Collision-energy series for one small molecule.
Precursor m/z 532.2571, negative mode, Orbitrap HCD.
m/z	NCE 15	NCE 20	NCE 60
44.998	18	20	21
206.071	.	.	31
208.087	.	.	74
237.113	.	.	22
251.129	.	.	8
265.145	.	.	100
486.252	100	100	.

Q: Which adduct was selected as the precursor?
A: [M+HCOO]-
Q: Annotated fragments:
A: 486.252 C28H32N5O3-, 208.087 C13H10N3-, 206.071 C13H8N3-
Q: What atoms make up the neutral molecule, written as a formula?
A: C28H33N5O3
Q: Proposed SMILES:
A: CCN(CC)c1ncnc2c(-c3ccccc3)cn(CC(=O)NCCc3ccc(OC)c(OC)c3)c12
